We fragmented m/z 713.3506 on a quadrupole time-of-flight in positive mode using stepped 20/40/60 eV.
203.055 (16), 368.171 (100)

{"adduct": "[2M+Na]+", "neutral_mass": "345.1801", "formula": "C17H23N5O3"}
